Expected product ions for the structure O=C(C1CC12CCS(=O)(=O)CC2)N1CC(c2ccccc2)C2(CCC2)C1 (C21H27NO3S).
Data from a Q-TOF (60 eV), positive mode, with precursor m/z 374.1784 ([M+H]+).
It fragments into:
```text
(77.0391 0.574) C6H5+
(91.0547 1.000) C7H7+
(93.0703 0.746) C7H9+
(115.0549 0.058) C9H7+
(117.0706 0.088) C9H9+
(120.0815 0.046) C8H10N+
(127.0547 0.047) C10H7+
(128.0628 0.143) C10H8+
(129.0704 0.237) C10H9+
(141.0708 0.047) C11H9+
(188.1441 0.062) C13H18N+
(266.1543 0.054) C18H20NO+
```
